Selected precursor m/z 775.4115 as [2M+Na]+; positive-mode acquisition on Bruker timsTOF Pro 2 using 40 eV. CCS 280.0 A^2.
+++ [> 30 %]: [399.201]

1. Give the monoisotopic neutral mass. 376.2111
2. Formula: C19H28N4O4
3. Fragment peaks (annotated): 399.201 C19H28N4NaO4+
